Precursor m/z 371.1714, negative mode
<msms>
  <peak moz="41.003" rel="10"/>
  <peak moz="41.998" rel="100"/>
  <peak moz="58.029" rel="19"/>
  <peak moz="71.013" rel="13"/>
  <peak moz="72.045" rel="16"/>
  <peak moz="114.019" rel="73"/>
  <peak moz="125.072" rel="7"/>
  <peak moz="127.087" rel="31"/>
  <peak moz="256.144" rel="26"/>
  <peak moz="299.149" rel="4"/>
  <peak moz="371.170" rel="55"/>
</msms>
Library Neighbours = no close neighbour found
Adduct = [M-H]-
Neutral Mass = 372.1798
Candidate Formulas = C19H24N4O4 (-2.9 ppm), C13H29ClN4O6 (+3.0 ppm), C11H25FN6O7 (+4.8 ppm); 37 CHNOPSFCl formulas within 5 ppm
Formula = C19H24N4O4
Smiles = C1CN(C(=O)NCCC(=O)O)CCN1C(=O)CCc1c[nH]c2ccccc12
Instrument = Orbitrap ID-X, MSn scans merged into one pseudo-MS2
Collision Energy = stepped or merged NCE 20/30/40/60
